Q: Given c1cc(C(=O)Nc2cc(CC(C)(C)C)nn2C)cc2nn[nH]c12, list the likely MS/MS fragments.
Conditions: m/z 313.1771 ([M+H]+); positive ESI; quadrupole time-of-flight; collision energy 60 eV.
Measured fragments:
90.034 | 64 / 96.056 | 29 / 97.064 | 6 / 98.072 | 9 / 110.072 | 7 / 111.080 | 23 / 118.029 | 100 / 146.035 | 7
Ion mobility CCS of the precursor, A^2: 185.2
